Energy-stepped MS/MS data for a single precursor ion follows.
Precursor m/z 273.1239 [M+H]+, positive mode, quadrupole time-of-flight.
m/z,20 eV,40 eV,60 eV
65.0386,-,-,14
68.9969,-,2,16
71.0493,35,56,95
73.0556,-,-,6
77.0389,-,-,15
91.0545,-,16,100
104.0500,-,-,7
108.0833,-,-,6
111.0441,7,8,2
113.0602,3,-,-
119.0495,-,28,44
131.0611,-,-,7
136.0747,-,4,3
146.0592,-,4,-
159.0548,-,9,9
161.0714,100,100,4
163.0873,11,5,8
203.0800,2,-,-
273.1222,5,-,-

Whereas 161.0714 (C9H9N2O+) is the most intense fragment under gentle conditions, 91.0545 (C7H7+) prevails under harsh ones.
formula: C15H16N2O3
smiles: c1cc2c(cc1-c1noc(CC3CCCO3)n1)CCO2
